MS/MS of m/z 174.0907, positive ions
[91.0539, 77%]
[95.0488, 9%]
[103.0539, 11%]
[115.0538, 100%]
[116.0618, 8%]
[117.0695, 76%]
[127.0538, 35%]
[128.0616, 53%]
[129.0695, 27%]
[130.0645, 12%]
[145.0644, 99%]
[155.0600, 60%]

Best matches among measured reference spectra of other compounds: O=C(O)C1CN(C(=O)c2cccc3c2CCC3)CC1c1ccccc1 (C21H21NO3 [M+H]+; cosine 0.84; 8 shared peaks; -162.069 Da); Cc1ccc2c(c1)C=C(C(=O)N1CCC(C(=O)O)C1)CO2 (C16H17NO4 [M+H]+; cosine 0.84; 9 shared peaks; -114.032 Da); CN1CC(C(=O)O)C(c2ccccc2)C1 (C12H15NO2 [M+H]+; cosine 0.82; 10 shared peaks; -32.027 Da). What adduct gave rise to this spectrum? [M+H-H2O]+. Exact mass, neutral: 191.0946. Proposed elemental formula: C11H13NO2. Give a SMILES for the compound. O=C(O)C1CNCC1c1ccccc1. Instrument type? Orbitrap ID-X. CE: NCE 60%.
